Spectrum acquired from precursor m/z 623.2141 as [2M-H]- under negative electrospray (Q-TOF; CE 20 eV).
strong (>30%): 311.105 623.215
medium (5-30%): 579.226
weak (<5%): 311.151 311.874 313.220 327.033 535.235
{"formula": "C17H16N2O4", "rdbe": "11"}
